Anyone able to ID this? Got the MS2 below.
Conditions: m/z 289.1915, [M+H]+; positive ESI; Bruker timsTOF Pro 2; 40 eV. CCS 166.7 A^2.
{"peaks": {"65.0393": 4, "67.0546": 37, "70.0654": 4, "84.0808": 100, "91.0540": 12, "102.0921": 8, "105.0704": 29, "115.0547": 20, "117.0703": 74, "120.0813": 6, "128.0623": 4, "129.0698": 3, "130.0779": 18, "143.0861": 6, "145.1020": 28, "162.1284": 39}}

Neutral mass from [M+H]+: 289.1915 - 1.0073 = 288.1842 Da.
Accurate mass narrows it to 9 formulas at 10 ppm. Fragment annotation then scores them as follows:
C10H24N8S -0.8 ppm, 49%
C17H24N2O2 +1.5 ppm, 100%
C14H25FN2O3 -2.4 ppm, 39%
C12H25ClN6 +4.5 ppm, 37%
C10H21FN8O +6.9 ppm, 75%
Highest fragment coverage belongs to C17H24N2O2, which deviates by +1.5 ppm and has RDBE 7.
Consistent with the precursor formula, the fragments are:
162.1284 C11H16N+, loss of C6H9NO2
117.0703 C9H9+, loss of C8H16N2O2
105.0704 C8H9+, loss of C9H16N2O2
84.0808 C5H10N+, loss of C12H15NO2
67.0546 C5H7+, loss of C12H18N2O2
Fragment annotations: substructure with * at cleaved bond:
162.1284 *NCC1(c2ccccc2C)CC1
117.0703 *c1ccccc1C1(*)CC1
84.0808 *NCC1(*)CCC1
67.0546 *CC1(*)CCC1
Answer: 1-[(1-hydroxycyclobutyl)methyl]-3-{[1-(2-methylphenyl)cyclopropyl]methyl}urea; C17H24N2O2; Cc1ccccc1C1(CNC(=O)NCC2(O)CCC2)CC1
